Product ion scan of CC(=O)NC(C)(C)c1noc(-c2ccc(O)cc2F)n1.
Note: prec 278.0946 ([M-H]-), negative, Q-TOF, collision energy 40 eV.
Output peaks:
76.020:23 87.012:15 104.015:50 107.018:13 110.018:16 111.025:8[C6H4FO-] 116.015:8 135.013:100 136.021:91 152.016:26 161.016:8[C8H2FN2O-] 178.019:11[C8H3FN2O2-]
